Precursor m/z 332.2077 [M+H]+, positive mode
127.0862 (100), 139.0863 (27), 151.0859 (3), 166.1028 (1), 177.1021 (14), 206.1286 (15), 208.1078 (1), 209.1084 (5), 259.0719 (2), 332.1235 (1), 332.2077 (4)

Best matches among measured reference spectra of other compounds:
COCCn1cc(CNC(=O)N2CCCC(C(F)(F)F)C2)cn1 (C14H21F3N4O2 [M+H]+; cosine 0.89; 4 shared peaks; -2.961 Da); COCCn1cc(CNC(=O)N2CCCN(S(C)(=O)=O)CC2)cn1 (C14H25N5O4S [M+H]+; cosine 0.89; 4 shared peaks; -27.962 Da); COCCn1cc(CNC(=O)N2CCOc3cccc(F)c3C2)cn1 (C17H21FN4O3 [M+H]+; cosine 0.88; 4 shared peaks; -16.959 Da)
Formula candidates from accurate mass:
C17H33NOS2 (+0.2 ppm), C17H25N5O2 (-1.2 ppm), C9H27ClFN9O (-2.1 ppm); 9 CHNOPSFCl formulas within 5 ppm
What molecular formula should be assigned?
C17H25N5O2
Formula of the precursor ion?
C17H26N5O2+
Assigned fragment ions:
206.1286 C11H16N3O+; 177.1021 C10H13N2O+; 151.0859 C8H11N2O+; 139.0863 C7H11N2O+; 127.0862 C6H11N2O+
Can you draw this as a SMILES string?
COCCn1cc(CNC(=O)c2cnn(C3CCCC3)c2C)cn1
MS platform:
Orbitrap ID-X
Collision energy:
NCE 20%
